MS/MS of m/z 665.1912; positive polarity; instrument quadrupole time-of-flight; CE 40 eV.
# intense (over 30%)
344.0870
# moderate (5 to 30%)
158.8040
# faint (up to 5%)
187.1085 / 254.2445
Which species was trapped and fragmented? [2M+Na]+
Candidate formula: C19H15NO4
What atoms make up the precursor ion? C38H30N2NaO8+
For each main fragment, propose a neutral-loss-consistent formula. 344.0870 C19H15NNaO4+
